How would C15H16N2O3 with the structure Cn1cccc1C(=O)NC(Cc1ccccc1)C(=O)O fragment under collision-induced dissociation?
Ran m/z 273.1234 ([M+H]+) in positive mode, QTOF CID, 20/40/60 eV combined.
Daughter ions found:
++ (5-30%) | 80.0501	120.0808
+++ (above 30% of base peak) | 108.0449
